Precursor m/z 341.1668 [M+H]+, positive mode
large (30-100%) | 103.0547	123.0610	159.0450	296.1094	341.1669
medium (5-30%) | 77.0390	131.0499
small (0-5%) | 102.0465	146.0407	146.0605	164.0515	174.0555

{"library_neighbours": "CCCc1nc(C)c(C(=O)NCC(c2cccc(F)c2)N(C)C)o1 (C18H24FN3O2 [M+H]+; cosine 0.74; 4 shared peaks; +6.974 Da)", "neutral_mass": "340.1587", "formula": "C20H21FN2O2", "precursor_ion": "C20H22FN2O2+", "diagnostic_ions": "77.0390 = phenyl", "smiles": "CN(C)Cc1c(C(=O)NCCc2ccc(F)cc2)oc2ccccc12", "instrument": "Bruker timsTOF Pro 2", "collision_energy": "stepped 20/40/60 eV", "ccs": "177.9"}
